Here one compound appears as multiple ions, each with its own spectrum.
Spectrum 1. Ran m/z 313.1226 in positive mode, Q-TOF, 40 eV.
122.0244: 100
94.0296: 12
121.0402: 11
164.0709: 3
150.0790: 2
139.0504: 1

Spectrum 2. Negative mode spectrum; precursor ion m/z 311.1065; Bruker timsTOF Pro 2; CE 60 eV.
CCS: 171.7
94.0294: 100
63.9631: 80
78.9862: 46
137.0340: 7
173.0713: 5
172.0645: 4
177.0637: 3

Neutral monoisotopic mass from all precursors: 312.1153 from 313.1226 as [M+H]+; 312.1138 from 311.1065 as [M-H]-.
Question: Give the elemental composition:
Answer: C14H20N2O4S
Question: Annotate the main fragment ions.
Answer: from the [M-H]- precursor, 173.0713 C10H9N2O-, 137.0340 C6H5N2O2-, 94.0294 C5H4NO-, 78.9862 CH3O2S-, 63.9631 O2S-
Question: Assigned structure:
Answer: CC(C)Oc1ncccc1C(=O)NC1(C)CCS(=O)(=O)C1
